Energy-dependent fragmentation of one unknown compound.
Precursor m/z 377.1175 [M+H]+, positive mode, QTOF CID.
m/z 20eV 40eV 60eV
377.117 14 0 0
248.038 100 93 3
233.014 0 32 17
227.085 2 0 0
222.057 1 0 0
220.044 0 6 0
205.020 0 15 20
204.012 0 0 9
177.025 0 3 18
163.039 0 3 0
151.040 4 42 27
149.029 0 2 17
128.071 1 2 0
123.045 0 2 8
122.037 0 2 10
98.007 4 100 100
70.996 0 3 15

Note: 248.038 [C12H10NO3S+] is the top peak at low CE, replaced by 98.007 [C4H4NS+] once the energy is high.
FRAGMENTS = 248.038 C12H10NO3S+; 205.020 C10H7NO2S+; 177.025 C9H7NOS+; 151.040 C8H7O3+; 122.037 C7H6O2+; 98.007 C4H4NS+
FORMULA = C18H20N2O5S
SMILES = c1(OCc2cscn2)ccc(C(=O)N2CCCC(C(=O)O)C2)cc1OC
